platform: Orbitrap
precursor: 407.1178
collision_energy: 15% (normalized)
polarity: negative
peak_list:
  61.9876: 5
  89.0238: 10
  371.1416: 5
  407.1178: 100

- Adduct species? [M+Cl]-
- Which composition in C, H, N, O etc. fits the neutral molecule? C20H21FN2O4
- Deduce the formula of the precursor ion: C20H21ClFN2O4-
- Main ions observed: 371.1416 C20H20FN2O4-
- Observed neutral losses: ClH (hydrogen chloride) to 371.1416
- Annotated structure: c1cc(F)ccc1N1CC(CNC(=O)c2cc(OC)cc(OC)c2)CC1=O
